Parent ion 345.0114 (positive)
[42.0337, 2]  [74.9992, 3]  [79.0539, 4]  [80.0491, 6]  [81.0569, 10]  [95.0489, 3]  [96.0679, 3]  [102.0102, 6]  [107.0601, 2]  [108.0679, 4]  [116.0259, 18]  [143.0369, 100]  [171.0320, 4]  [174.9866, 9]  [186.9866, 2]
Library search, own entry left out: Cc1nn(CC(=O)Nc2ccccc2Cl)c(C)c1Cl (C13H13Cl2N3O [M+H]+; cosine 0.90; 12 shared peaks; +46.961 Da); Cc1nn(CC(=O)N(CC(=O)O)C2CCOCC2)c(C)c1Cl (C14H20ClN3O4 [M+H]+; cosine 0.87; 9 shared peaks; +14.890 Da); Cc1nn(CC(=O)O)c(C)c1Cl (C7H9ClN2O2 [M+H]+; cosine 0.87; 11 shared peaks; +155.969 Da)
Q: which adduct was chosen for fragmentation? [M+H]+
Candidate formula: C12H14BrClN4O
Main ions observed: 174.9866 C5H8BrN2+; 143.0369 C6H8ClN2+; 80.0491 C5H6N+
Assigned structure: Cc1nn(CC(=O)n2nc(C)c(Br)c2C)c(C)c1Cl
Instrument: Orbitrap ID-X
CE: NCE 60
